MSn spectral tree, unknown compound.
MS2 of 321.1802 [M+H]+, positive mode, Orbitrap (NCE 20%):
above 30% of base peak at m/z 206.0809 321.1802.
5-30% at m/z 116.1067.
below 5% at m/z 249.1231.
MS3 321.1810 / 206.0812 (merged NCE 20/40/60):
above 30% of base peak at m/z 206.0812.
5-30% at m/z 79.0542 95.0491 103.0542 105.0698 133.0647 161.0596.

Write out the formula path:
C17H25N2O4+, minus C6H13NO gives C11H12NO3+
1. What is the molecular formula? C17H24N2O4
2. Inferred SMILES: CC1CCOCCN1C(=O)c1coc2c1C(=O)NCC(C)(C)C2
